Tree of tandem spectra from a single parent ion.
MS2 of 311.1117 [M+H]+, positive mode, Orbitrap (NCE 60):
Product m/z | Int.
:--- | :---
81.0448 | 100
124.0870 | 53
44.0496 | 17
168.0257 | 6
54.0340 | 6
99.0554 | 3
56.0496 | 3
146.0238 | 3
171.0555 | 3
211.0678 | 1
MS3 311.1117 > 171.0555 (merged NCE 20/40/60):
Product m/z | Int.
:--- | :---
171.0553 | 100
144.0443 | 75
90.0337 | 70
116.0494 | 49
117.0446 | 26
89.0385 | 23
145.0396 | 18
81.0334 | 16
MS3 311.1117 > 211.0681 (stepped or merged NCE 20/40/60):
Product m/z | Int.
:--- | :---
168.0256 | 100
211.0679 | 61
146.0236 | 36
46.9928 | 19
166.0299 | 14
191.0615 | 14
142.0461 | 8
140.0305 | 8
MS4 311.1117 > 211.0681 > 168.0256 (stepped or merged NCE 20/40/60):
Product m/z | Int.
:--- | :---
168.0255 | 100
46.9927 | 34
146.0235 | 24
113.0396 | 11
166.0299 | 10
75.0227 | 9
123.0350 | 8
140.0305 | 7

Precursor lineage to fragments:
C14H14F3N4O+ -(C4H5FN2)-> C10H9F2N2O+ -(C2H5N)-> C8H4F2NO+
{"formula": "C14H13F3N4O", "smiles": "O=C(Nc1ccccc1C(F)(F)F)N1CCn2cncc2C1", "name": "N-[2-(trifluoromethyl)phenyl]-5H,6H,7H,8H-imidazo[1,5-a]pyrazine-7-carboxamide"}
